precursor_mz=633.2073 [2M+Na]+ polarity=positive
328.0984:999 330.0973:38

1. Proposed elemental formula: C16H19NO3S
2. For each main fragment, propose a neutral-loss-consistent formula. 328.0984 C16H19NNaO3S+
3. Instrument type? Bruker timsTOF Pro 2
4. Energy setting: 40 eV
5. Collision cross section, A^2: 246.3
